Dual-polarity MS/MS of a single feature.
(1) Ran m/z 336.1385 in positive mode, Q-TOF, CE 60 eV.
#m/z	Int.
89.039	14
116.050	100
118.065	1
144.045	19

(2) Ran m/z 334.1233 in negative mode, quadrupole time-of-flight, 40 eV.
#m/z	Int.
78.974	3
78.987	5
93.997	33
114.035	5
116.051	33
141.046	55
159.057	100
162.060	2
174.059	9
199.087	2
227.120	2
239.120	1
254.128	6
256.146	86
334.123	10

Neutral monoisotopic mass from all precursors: 335.1312 from 336.1385 as [M+H]+; 335.1306 from 334.1233 as [M-H]-.
FORMULA: C16H21N3O3S
FRAGMENTS: from the [M-H]- precursor, 256.146 C15H18N3O-, 159.057 C9H7N2O-, 141.046 C9H5N2-, 116.051 C8H6N-, 93.997 CH4NO2S-
SMILES: CS(=O)(=O)N1CCC(CNC(=O)c2cccc3cc[nH]c23)CC1
